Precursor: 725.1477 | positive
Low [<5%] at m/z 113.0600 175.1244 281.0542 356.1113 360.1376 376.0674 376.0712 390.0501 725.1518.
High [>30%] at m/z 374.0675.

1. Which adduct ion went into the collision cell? [2M+Na]+
2. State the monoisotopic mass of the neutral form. 351.0790
3. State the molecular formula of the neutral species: C17H13N5O2S
4. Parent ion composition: C34H26N10NaO4S2+
5. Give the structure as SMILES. O=C1CN(C(=O)c2cnc(-c3ncccn3)s2)Cc2ccccc2N1
6. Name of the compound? 4-[2-(pyrimidin-2-yl)-1,3-thiazole-5-carbonyl]-2,3,4,5-tetrahydro-1H-1,4-benzodiazepin-2-one
7. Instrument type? Bruker timsTOF Pro 2
8. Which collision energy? 20 eV
9. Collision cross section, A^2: 253.9
